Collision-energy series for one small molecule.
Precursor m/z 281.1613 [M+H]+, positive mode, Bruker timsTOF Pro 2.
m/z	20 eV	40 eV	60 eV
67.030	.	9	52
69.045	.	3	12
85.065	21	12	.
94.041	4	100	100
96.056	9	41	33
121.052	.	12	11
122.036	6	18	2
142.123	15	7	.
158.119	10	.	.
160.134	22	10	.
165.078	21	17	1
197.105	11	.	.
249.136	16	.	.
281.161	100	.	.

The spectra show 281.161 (C13H21N4O3+) as the strongest signal at low energy, with 94.041 (C4H4N3+) taking its place at high energy.
Q: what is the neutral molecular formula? C13H20N4O3. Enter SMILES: c1(C(=O)N(CCOC)C2CCOC2C)nccnc1N.
